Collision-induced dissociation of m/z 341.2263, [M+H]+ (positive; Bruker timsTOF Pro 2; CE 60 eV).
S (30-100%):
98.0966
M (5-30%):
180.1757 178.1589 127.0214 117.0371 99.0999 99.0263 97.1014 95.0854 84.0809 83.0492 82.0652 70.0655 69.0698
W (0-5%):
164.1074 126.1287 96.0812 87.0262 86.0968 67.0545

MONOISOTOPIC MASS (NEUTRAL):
340.2184
What's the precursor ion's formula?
C18H33N2O2S+
Fragment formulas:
180.1757 C12H22N+; 127.0214 C6H7OS+; 99.0263 C5H7S+; 98.0966 C6H12N+; 97.1014 C7H13+; 84.0809 C5H10N+; 83.0492 C5H7O+; 70.0655 C4H8N+
Annotation, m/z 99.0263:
C5H7S+
To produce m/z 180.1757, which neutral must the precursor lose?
C6H11NO2S
What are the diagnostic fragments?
84.0809 = tetrahydropyridinium (piperidine type)
Molecular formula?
C18H32N2O2S
What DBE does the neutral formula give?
4
Identify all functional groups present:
amide; alcohol; tertiary amine; thioether; piperidine
Annotated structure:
O=C(NC1CCN(CC2CCCCC2)CC1)C1(O)CCSCC1
